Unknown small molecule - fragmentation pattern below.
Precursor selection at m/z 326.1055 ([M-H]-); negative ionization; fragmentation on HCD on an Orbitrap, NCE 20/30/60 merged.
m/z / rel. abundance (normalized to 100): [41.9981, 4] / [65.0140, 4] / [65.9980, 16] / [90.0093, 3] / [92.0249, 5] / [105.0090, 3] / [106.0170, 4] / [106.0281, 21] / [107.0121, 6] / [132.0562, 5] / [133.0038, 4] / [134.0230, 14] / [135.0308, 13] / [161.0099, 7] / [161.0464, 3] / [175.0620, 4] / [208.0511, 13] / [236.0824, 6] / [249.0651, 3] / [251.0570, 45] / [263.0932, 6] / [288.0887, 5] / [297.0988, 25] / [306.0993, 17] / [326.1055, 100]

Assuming [M-H]-, what neutral mass results? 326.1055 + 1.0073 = 327.1128 Da.
Considering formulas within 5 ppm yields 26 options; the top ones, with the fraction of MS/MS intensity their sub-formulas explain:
C16H14FN5O2 -1.2 ppm, 89%
C8H16ClF2N9O -2.0 ppm, 70%
C19H13N5O +2.3 ppm, 58%
C13H15F2N5O3 -4.6 ppm, 56%
Looks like C16H14FN5O2 is the answer: fragments fit, -1.2 ppm, RDBE 12.
Annotated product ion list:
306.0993 C16H12N5O2-, loss of hydrogen fluoride (FH)
251.0570 C13H7N4O2-, loss of C3H6FN
135.0308 C5H3N4O-, loss of C11H10FNO
134.0230 C5H2N4O-, loss of C11H11FNO
106.0281 C4H2N4-, loss of C12H11FNO2
The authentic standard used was N-cyclopropyl-N-[(2-fluorophenyl)methyl]-7-oxo-1H,6H,7H-pyrazolo[4,3-d]pyrimidine-3-carboxamide, C16H14FN5O2, SMILES O=C(c1[nH]nc2c(=O)[nH]cnc12)N(Cc1ccccc1F)C1CC1.
